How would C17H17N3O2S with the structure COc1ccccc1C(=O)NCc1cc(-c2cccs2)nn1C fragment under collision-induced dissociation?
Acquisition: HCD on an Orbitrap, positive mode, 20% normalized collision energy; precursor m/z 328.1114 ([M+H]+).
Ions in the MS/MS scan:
strong (>30%): 135.0438 165.0479 177.0479 328.1107
